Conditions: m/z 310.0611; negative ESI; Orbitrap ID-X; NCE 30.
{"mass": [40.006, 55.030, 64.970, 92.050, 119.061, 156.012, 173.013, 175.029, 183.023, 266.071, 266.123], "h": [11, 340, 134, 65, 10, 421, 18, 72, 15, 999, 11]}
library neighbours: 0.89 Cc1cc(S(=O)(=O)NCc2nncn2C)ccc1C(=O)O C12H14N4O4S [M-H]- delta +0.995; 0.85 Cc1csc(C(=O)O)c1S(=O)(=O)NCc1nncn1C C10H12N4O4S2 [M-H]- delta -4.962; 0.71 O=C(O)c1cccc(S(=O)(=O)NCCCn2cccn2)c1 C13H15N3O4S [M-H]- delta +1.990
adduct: [M-H]-
neutral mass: 311.0688
candidate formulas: C10H15ClFN3O5 (-0.2 ppm), C14H9F4N3O (+0.6 ppm), C9H15F2N5OS2 (-0.7 ppm), C11H13N5O4S (-1.4 ppm), C12H14F4NO2P (-4.7 ppm); 31 CHNOPSFCl formulas within 5 ppm
formula: C11H13N5O4S
rdbe: 8
smiles: Cc1ncc(S(=O)(=O)NCc2nncn2C)cc1C(=O)O
